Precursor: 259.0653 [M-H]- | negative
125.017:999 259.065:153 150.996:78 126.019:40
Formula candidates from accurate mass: C9H10F2N4O3 (+1.8 ppm), C6H11F3N4O4 (-2.5 ppm), C14H13ClN2O (+3.6 ppm), C7H10ClFN8 (+9.5 ppm); 31 CHNOPSFCl formulas within 10 ppm. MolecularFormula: C14H13ClN2O. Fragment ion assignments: 150.996 C8H4ClO-; 125.017 C7H6Cl-. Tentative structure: O=C(Cc1ccc(Cl)cc1)Nc1cnccc1C. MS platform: Bruker timsTOF Pro 2. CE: stepped 20/40/60 eV. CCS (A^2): 161.2.
